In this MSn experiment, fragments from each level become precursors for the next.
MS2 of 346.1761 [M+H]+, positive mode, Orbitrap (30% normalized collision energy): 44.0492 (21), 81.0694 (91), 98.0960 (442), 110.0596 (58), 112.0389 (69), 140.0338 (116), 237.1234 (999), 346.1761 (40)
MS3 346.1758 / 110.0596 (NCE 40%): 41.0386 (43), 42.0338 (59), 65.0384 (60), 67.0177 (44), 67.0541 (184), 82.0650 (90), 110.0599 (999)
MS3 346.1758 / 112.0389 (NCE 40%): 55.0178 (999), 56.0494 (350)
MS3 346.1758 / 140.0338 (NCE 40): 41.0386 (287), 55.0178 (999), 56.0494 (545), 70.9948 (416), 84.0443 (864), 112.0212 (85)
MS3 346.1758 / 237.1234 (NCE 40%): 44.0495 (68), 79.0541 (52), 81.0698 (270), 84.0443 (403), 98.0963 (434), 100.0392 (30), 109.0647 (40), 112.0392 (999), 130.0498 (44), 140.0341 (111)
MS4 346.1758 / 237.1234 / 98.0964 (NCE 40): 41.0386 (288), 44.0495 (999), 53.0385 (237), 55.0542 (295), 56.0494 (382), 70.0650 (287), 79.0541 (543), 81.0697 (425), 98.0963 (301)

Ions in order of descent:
C18H24N3O4+, minus C12H16N2O3 gives C6H8NO+
C18H24N3O4+, minus C13H18N2O2 gives C5H6NO2+
C18H24N3O4+, minus C12H18N2O gives C6H6NO3+
C18H24N3O4+, minus C6H7NO gives C12H17N2O3+, minus C6H5NO3 gives C6H12N+
FORMULA: C18H23N3O4
SMILES: Cc1cc(OCC2CCCN(C(=O)CN3C(=O)CCC3=O)C2)ccn1
